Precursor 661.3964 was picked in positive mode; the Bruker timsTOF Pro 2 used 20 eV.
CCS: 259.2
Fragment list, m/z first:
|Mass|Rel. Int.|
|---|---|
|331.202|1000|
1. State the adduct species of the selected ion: [2M+H]+
2. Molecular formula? C19H26N2O3
3. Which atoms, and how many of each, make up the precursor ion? C38H53N4O6+
4. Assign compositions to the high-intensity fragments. 331.202 C19H27N2O3+
